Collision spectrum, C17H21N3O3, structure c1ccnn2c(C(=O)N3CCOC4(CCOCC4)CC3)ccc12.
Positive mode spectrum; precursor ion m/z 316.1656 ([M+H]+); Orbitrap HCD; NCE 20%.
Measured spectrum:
131.060 [37]  145.040 [1000][C8H5N2O+]  154.122 [197][C9H16NO+]  163.050 [108]  206.092 [273][C10H12N3O2+]  218.092 [134][C11H12N3O2+]  316.165 [427][C17H22N3O3+]
